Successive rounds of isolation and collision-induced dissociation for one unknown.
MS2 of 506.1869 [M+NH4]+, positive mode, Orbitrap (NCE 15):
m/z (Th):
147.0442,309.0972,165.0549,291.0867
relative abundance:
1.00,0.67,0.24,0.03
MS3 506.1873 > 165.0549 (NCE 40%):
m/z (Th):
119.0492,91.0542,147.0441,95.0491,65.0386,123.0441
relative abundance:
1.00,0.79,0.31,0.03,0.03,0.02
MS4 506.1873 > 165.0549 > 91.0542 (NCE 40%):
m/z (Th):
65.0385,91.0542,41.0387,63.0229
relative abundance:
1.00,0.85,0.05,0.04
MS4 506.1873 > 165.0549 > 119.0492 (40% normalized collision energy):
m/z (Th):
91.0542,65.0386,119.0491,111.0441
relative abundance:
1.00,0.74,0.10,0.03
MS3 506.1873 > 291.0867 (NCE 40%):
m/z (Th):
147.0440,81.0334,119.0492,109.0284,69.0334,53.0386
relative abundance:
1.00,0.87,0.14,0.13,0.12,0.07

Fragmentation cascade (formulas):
C21H32NO13+ -(C12H23NO10)-> C9H9O3+ -(C2H2O3)-> C7H7+
C21H32NO13+ -(C12H23NO10)-> C9H9O3+ -(CH2O2)-> C8H7O+
C21H32NO13+ -(C6H17NO7)-> C15H15O6+
Q: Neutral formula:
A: C21H28O13
Q: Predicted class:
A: Hydroxycinnamic acids and derivatives
Q: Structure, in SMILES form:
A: O=C(C=Cc1ccc(O)cc1)OCC1OC(O)C(OC2OC(CO)C(O)C(O)C2O)C(O)C1O
